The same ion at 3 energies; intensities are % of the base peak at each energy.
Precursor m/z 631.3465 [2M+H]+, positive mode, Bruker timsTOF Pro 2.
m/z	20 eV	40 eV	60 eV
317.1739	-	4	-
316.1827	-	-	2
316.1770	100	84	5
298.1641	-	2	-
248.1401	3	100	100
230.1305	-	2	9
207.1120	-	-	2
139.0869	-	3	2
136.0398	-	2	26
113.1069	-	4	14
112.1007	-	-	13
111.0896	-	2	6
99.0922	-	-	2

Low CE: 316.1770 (C16H22N5O2+) most intense. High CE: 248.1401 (C13H18N3O2+) most intense.
Question: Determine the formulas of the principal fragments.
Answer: 316.1770 C16H22N5O2+; 248.1401 C13H18N3O2+; 136.0398 C7H6NO2+; 113.1069 C6H13N2+; 112.1007 C6H12N2+
Question: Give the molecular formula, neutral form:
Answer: C16H21N5O2
Question: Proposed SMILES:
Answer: C1C(c2ncc[nH]2)N(CC)CCN1C(=O)c1ccc(C)[nH]c1=O
